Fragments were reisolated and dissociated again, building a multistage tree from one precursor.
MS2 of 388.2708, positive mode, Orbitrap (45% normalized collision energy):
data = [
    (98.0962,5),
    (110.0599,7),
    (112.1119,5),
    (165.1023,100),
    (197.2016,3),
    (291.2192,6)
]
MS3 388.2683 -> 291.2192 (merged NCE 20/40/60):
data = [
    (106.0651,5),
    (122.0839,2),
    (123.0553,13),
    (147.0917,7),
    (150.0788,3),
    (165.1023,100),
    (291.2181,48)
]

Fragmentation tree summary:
C21H34N5O2+ -(C5H7NO)-> C16H27N4O+
- By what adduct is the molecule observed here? [M+H]+
- Empirical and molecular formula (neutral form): C21H33N5O2
- Suggested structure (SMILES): Cc1nc(CN2CCC(CNC(=O)c3cn(C)nc3C(C)(C)C)CC2)oc1C
